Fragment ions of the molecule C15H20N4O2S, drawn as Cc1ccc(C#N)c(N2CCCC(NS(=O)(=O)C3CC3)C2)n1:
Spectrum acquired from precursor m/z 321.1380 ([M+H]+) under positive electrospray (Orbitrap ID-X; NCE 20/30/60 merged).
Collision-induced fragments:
321.1382 = 63 = C15H21N4O2S+
200.1183 = 100 = C12H14N3+
183.0917 = 6 = C12H11N2+
172.0869 = 35 = C10H10N3+
168.0683 = 2 = C11H8N2+
158.0710 = 3 = C9H8N3+
146.0712 = 32 = C8H8N3+
145.0758 = 2 = C9H9N2+
135.0551 = 4
119.0602 = 4 = C7H7N2+
67.0541 = 3 = C5H7+
55.0541 = 3 = C4H7+
